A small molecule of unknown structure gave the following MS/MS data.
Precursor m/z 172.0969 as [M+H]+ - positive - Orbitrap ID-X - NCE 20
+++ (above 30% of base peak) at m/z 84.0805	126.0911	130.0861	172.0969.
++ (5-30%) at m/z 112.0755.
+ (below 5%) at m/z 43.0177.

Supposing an [M+H]+ ion, M works out to 172.0969 - 1.0073 = 171.0896 Da.
Formula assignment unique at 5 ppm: C8H13NO3 (err +0.5 ppm, RDBE 3).
MS2 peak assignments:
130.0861 C6H12NO2+, loss of ketene (C2H2O)
126.0911 C7H12NO+, loss of formic acid (or H2O + CO) (CH2O2)
112.0755 C6H10NO+, loss of C2H4O2
84.0805 C5H10N+, loss of C3H4O3
Formula C8H13NO3 - structure OC(=O)C1(C)CCN(C(C)=O)C1.
